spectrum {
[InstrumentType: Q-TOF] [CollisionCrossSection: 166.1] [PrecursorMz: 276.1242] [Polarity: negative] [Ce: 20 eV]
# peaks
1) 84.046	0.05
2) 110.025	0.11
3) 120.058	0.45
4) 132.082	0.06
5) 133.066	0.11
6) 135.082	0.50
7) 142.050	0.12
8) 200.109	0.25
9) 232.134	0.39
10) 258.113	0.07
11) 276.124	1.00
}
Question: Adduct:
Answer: [M-H]-
Question: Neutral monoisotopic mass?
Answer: 277.1314
Question: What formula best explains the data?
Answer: C15H19NO4
Question: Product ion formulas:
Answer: 232.134 C14H18NO2-, 200.109 C13H14NO-, 142.050 C6H8NO3-, 135.082 C9H11O-, 120.058 C8H8O-
Question: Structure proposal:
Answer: COc1ccc(C)cc1CCNC(=O)C1CC1C(=O)O
